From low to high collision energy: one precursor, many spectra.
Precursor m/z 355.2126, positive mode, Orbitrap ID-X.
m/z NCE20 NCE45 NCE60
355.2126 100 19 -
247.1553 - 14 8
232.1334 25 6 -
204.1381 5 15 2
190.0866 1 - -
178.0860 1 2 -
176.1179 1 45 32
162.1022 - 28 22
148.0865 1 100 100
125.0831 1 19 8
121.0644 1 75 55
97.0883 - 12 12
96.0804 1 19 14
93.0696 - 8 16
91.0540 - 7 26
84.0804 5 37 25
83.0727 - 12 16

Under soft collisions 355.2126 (C20H27N4O2+) leads; under hard collisions 148.0865 (C8H10N3+) leads.
ADDUCT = [M+H]+
FRAGMENTS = 247.1553 C13H19N4O+, 232.1334 C14H18NO2+, 204.1381 C13H18NO+, 176.1179 C10H14N3+, 162.1022 C9H12N3+, 148.0865 C8H10N3+, 121.0644 C8H9O+, 97.0883 C6H11N+
FORMULA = C20H26N4O2
SMILES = Cc1cnc(N(C)C2CCCN(C(=O)COc3ccccc3C)C2)nc1
